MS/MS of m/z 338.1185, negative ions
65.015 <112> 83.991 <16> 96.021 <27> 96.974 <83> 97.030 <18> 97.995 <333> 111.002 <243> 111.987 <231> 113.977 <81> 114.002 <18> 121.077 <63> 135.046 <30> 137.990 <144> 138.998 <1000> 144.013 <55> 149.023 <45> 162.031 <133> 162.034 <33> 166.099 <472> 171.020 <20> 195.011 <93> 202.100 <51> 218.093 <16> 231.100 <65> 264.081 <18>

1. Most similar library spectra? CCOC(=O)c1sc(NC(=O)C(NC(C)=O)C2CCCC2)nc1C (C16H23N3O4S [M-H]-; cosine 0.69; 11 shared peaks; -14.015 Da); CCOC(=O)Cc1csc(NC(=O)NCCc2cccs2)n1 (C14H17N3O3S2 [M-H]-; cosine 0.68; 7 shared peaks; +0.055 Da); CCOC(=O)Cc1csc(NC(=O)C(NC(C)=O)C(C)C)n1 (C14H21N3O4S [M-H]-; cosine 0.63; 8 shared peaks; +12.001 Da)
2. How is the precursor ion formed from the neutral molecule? [M-H]-
3. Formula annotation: C15H21N3O4S
4. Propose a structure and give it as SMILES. COC(=O)Cc1csc(NC(=O)C(NC(C)=O)C2CCCC2)n1
5. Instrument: Bruker timsTOF Pro 2
6. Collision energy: 60 eV
7. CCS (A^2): 187.1
